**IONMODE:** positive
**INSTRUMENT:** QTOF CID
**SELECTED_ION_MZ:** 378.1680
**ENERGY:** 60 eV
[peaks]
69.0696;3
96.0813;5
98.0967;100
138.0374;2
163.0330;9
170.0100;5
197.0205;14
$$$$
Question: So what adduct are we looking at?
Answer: [M+H]+
Question: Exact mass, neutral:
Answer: 377.1596
Question: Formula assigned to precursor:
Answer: C19H28N3OS2+
Question: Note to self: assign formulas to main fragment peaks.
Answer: 197.0205 C8H9N2S2+; 163.0330 C8H7N2S+; 98.0967 C6H12N+
Question: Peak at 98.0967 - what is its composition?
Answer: C6H12N+
Question: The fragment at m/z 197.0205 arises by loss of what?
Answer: C11H19NO
Question: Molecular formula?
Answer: C19H27N3OS2
Question: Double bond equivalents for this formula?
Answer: 8
Question: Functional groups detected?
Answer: amide; thioether; piperidine; thiophene; pyrimidine
Question: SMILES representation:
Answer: Cc1sc2ncnc(SCC3CCN(C(=O)C(C)(C)C)CC3)c2c1C
Question: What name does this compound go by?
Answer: 1-{4-[({5,6-dimethylthieno[2,3-d]pyrimidin-4-yl}sulfanyl)methyl]piperidin-1-yl}-2,2-dimethylpropan-1-one
